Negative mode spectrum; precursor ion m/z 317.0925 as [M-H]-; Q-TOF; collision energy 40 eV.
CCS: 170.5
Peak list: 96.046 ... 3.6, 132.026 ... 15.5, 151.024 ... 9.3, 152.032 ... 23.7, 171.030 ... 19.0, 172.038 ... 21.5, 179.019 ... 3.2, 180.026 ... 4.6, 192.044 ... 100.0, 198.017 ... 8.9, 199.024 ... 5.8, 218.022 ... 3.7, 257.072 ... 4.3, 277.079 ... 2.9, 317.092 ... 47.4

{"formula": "C14H14F4N2O2", "smiles": "CN1C(=O)CCC1C(=O)Nc1cccc(C(F)C(F)(F)F)c1"}
